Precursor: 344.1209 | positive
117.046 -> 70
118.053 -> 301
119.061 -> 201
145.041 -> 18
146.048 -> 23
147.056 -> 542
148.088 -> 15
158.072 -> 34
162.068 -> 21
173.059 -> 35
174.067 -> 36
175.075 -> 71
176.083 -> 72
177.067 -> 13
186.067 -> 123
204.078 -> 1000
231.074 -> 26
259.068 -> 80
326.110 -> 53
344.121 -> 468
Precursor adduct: [M+H]+
Exact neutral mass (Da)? 343.1132
What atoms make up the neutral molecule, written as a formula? C18H15F2N3O2
Structure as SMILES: O=C(c1ccc2nccn2c1)N1CC(O)CC1c1ccc(F)c(F)c1
Instrument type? Bruker timsTOF Pro 2
Which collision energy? 40 eV
CCS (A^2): 175.8
